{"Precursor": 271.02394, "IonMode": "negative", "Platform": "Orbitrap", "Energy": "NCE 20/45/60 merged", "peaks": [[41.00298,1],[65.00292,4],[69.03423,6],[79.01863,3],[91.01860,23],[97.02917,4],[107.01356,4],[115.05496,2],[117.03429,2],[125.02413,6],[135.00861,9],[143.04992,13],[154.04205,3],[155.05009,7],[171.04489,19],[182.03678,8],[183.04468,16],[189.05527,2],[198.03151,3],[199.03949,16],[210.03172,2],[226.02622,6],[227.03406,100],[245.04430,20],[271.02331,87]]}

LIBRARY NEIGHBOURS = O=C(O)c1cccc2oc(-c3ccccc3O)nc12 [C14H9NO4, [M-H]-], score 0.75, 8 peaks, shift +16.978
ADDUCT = [M-H]-
CANDIDATE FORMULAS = C13H3F3N4 (+0.9 ppm), C9H8F4O5 (+1.6 ppm), C14H8O6 (-3.2 ppm); 20 CHNOPSFCl formulas within 5 ppm
FORMULA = C14H8O6
CLASS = Organoheterocyclic compounds > Benzopyrans > 1-benzopyrans
GROUPS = carboxylic acid; phenol; benzene ring
SMILES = O=C(O)c1cc(O)c2c(=O)c3cc(O)ccc3oc2c1
